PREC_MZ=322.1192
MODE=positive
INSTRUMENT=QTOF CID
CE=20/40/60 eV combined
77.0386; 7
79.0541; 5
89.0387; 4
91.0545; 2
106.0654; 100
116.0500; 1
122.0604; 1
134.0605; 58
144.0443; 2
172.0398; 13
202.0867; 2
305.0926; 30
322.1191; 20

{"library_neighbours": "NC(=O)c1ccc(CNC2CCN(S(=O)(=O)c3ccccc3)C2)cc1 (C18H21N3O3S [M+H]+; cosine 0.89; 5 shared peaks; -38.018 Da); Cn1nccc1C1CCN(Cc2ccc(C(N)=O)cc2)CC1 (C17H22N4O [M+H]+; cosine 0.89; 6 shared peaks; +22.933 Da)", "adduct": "[M+H]+", "formula": "C18H15N3O3", "diagnostic_ions": "91.0545 = benzyl/tropylium, 77.0386 = phenyl", "smiles": "NC(=O)c1ccc(CNC(=O)c2ccc(-c3cnco3)cc2)cc1"}
